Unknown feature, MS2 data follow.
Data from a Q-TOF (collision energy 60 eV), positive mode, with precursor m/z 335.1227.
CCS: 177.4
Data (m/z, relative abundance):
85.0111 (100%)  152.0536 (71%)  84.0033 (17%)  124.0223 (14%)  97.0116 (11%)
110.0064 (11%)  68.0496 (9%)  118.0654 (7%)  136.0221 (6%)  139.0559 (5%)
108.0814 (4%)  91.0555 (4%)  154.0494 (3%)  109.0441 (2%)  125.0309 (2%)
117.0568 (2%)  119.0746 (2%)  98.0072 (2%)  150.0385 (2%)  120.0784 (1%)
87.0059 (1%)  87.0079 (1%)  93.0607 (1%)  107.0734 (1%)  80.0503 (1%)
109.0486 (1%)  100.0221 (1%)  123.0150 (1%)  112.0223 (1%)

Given [M+H]+, one obtains M = 335.1227 - 1.0073 = 334.1154 Da.
Elemental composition C17H19FN2O2S (+0.9 ppm, RDBE 9), picked from 74 formulas within 10 ppm.
Fragment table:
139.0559 C8H8FO+, loss of C9H12N2OS
118.0654 C8H8N+, loss of C9H12FNO2S
110.0064 C5H4NS+, loss of C12H16FNO2
68.0496 C4H6N+, loss of C13H14FNO2S
The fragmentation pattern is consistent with COC(=O)C(NC(C)c1csc(C2CC2)n1)c1ccc(F)cc1, formula C17H19FN2O2S.
